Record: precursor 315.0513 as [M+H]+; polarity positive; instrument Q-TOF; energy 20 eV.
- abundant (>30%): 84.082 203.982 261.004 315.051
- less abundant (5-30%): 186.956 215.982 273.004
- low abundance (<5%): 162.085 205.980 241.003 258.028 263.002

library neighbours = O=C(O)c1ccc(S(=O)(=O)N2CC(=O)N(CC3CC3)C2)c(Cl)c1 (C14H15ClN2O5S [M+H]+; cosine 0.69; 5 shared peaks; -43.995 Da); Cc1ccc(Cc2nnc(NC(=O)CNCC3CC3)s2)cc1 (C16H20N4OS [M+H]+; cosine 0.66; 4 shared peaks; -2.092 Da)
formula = C13H16BrFN2O
fragments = 273.004 C10H11BrFN2O+, 261.004 C9H11BrFN2O+, 215.982 C8H8BrFN+, 203.982 C7H8BrFN+, 84.082 C5H10N+
smiles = O=C(CNCC1CC1)NCc1cc(F)cc(Br)c1
